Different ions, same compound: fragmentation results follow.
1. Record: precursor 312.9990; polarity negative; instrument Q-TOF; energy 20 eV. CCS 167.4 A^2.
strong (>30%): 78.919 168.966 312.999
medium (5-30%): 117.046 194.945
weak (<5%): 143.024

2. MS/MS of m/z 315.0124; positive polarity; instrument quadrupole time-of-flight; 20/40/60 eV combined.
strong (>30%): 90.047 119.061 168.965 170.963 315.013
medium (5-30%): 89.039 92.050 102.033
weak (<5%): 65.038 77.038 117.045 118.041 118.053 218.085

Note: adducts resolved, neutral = 314.0063 from 312.9990 as [M-H]-; 314.0051 from 315.0124 as [M+H]+.
1. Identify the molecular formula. C15H11BrN2O
2. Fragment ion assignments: from the [M-H]- precursor, 194.945 C8H4BrO-, 168.966 C7H6Br-, 117.046 C7H5N2-, 78.919 Br-
3. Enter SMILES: N#Cc1ccc(NC(=O)Cc2ccc(Br)cc2)cc1
